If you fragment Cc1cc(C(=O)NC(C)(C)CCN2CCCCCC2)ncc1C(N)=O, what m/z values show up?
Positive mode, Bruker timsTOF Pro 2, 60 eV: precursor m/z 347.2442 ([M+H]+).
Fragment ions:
MZ = 65.0389 69.0703 90.0343 92.0497 112.1123 117.0453 135.0557 145.0401 153.0663 162.0669 163.0508 220.1076
Intensity = 21 77 29 485 411 273 1000 965 26 735 134 37
annotation = [C5H5+] [C5H9+] [C6H4N+] [C6H6N+] [C7H14N+] [C7H5N2+] [C7H7N2O+] [C8H5N2O+] - [C8H8N3O+] [C8H7N2O2+] [C11H14N3O2+]
Ion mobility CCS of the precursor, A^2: 190.7
